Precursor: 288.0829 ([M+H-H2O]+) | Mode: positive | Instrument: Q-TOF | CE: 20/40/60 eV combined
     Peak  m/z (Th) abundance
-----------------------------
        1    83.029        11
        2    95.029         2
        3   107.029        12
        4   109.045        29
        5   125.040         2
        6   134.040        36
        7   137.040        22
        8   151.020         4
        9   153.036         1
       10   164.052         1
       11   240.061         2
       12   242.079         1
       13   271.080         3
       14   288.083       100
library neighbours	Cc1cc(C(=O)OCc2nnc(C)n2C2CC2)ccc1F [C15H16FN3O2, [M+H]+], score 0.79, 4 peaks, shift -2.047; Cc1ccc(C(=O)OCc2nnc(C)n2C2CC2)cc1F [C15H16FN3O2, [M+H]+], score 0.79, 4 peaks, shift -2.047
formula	C16H13F2NO3
fragments	137.040 C8H6FO+; 134.040 C8H5FN+; 109.045 C7H6F+
diagnostic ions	109.045 = fluorobenzyl
name	4-fluoro-2-{[4-fluoro-2,6-bis(hydroxymethyl)phenoxy]methyl}benzonitrile
smiles	Fc1ccc(C#N)c(COc2c(CO)cc(F)cc2CO)c1
